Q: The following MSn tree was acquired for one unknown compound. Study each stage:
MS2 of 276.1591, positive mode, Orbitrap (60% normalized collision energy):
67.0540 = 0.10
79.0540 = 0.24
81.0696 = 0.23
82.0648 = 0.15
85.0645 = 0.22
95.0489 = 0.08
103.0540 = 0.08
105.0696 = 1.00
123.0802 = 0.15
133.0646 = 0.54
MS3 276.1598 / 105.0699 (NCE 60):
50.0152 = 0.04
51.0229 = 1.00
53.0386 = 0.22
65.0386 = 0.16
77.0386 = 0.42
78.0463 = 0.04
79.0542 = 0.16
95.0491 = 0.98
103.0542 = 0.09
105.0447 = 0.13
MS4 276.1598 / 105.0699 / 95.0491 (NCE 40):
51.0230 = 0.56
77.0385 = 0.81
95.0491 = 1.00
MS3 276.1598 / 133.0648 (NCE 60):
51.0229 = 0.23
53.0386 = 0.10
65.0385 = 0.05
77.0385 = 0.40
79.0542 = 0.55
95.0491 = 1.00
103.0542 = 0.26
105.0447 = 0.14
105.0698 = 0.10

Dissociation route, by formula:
C16H22NO3+, minus C8H13NO3 gives C8H9+
C16H22NO3+, minus C7H13NO2 gives C9H9O+
1. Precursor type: [M+H]+
2. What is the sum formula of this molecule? C16H21NO3
3. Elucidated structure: Cc1cccc(C(=O)N2CCC(CC(=O)O)CC2)c1C
